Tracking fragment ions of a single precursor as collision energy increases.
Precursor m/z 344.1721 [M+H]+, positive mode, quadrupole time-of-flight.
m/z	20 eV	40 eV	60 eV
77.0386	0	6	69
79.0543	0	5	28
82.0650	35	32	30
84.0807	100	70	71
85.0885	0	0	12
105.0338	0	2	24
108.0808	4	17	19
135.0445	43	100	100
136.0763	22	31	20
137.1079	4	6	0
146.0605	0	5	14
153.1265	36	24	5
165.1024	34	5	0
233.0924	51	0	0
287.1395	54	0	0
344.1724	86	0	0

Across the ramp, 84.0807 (C5H10N+) is the base peak at the low end and 135.0445 (C8H7O2+) at the high end.
Formula: C17H21N5O3
Name: N-[(1,3-dioxaindan-4-yl)methyl]-5-methyl-1-(piperidin-4-yl)-1H-1,2,3-triazole-4-carboxamide
Smiles: Cc1c(C(=O)NCc2cccc3c2OCO3)nnn1C1CCNCC1
